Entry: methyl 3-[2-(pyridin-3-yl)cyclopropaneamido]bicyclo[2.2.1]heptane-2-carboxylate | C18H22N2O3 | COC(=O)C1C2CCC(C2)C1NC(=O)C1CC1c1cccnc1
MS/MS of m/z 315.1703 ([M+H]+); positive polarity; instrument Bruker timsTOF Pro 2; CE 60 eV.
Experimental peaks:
77.0388 : 5 / 91.0544 : 41 / 117.0576 : 35 / 118.0653 : 100 / 128.0499 : 6 / 146.0605 : 16
